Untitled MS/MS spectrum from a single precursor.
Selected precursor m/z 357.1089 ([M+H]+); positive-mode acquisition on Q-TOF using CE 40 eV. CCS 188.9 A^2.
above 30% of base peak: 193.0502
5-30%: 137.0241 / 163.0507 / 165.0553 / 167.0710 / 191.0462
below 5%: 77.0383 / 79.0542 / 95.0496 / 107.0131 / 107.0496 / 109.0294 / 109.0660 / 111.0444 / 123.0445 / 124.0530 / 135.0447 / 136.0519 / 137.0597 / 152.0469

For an [M+H]+ ion, the uncharged species has mass 357.1089 - 1.0073 = 356.1016 Da.
Of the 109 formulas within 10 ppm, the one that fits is C18H16N2O6 (+2.2 ppm, RDBE 12).
Subformula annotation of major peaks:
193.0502 C10H9O4+, loss of C8H8N2O2
167.0710 C9H11O3+, loss of C9H6N2O3
165.0553 C9H9O3+, loss of C9H8N2O3
163.0507 C8H7N2O2+, loss of C10H10O4
137.0241 C7H5O3+, loss of C11H12N2O3
Answer: C18H16N2O6, COc1cc(C(=O)Nc2ccc3c(c2)oc(=O)n3C)cc2c1OCCO2
